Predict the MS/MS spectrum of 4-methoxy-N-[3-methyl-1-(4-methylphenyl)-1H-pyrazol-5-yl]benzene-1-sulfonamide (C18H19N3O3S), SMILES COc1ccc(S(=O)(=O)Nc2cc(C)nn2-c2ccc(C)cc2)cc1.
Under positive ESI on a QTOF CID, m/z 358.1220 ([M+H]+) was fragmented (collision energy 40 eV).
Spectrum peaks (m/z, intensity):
77.0387 3 C6H5+
106.0658 14
107.0500 4 C7H7O+
144.0814 5
145.0767 10
146.0843 5
159.0925 10 C10H11N2+
169.0766 9 C11H9N2+
170.0838 10
172.0876 5 C10H10N3+
186.1033 100 C11H12N3+
187.1105 51
CCS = 186.8
